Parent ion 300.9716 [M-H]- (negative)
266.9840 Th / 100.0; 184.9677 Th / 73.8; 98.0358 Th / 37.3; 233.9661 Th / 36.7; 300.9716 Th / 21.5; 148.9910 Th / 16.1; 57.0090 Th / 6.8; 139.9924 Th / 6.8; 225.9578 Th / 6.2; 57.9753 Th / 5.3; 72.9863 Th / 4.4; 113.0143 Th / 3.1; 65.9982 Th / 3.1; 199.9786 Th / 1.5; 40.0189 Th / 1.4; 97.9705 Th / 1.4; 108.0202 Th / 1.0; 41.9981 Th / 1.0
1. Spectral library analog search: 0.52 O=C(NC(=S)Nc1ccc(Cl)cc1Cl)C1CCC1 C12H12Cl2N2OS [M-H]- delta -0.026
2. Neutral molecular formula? C10H8Cl2N4OS
3. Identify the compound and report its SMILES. N#CCC(=O)NNC(=S)Nc1ccc(Cl)c(Cl)c1
4. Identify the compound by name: iKIX1
5. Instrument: Orbitrap ID-X
6. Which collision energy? NCE 15/20/60 merged
